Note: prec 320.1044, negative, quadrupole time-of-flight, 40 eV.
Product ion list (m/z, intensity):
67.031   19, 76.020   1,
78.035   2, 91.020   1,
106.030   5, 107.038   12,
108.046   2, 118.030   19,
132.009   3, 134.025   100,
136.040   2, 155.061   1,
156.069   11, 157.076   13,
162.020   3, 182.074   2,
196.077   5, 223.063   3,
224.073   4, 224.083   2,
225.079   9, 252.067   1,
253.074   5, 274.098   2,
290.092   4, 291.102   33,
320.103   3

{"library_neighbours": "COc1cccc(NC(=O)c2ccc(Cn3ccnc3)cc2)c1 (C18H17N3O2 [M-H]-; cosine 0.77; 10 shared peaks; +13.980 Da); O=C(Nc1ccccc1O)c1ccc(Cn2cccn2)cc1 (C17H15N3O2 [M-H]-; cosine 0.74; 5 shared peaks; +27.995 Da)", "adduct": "[M-H]-", "neutral_mass": "321.1113", "formula": "C18H15N3O3", "smiles": "O=C(Nc1ccc2c(c1)OCO2)c1ccc(Cn2ccnc2)cc1"}
